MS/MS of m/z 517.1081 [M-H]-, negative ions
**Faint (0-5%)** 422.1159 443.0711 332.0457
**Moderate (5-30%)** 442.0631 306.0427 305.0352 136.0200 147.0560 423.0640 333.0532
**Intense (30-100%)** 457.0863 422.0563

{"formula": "C27H20ClFN4O4", "fragments": "457.0863 C25H15ClFN4O2-; 306.0427 C17H9ClN3O-; 136.0200 C7H3FNO-", "class": "Organoheterocyclic compounds > Benzazepines", "smiles": "COc1cc(Nc2ncc3c(n2)-c2ccc(Cl)cc2C(c2c(F)cccc2OC)=NC3)ccc1C(=O)O", "name": "Alisertib", "instrument": "Orbitrap ID-X", "collision_energy": "60% (normalized)"}
